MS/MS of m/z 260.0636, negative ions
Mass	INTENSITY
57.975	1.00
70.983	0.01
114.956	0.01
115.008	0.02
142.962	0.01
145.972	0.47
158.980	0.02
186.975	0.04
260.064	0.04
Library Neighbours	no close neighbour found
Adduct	[M-H]-
Neutral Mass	261.0718
Formula	C8H15N5OS2
Smiles	CCN(CC)C(=O)CSc1n[nH]c(=S)n1N
Instrument	Orbitrap ID-X, MSn scans merged into one pseudo-MS2
Collision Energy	stepped or merged NCE 20/30/40/60
